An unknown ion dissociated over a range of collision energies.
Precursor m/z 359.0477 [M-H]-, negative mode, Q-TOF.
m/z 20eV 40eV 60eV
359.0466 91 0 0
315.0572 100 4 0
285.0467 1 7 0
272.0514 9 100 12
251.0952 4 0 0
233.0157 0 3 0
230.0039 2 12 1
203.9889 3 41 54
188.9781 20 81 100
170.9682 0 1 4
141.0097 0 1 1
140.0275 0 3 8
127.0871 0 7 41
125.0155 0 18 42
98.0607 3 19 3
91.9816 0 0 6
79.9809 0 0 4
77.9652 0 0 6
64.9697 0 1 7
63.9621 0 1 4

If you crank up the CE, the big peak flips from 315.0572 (C13H16ClN2O3S-) to 188.9781 (C7H6ClO2S-).
formula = C14H17ClN2O5S
smiles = Cc1c(Cl)cc(C(=O)O)cc1S(=O)(=O)N1CCCC(C(N)=O)C1
